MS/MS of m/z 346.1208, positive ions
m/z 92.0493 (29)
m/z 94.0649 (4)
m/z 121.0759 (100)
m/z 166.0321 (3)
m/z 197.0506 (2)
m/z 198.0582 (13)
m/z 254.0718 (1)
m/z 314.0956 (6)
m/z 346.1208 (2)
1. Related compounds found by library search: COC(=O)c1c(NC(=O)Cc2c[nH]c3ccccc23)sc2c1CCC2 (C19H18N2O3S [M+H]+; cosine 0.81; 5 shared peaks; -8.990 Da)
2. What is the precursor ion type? [M+H]+
3. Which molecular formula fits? C17H19N3O3S
4. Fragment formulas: 314.0956 C16H16N3O2S+; 198.0582 C9H12NO2S+; 121.0759 C7H9N2+; 94.0649 C6H8N+; 92.0493 C6H6N+
5. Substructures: ester, amide, methoxy, secondary amine, pyridine, thiophene
6. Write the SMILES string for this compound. COC(=O)c1c(NC(=O)CNCc2cccnc2)sc2c1CCC2
7. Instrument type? Orbitrap ID-X
8. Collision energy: 30% (normalized)
